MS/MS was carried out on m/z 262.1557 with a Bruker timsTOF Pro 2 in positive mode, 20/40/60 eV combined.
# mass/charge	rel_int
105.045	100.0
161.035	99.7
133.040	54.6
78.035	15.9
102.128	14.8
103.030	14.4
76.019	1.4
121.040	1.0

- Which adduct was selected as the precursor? [M+H]+
- Which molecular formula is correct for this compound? C14H19N3O2
- Which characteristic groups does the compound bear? amide, nitrile, pyridine
- Propose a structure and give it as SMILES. CC(C)N(C(=O)Cn1cc(C#N)ccc1=O)C(C)C
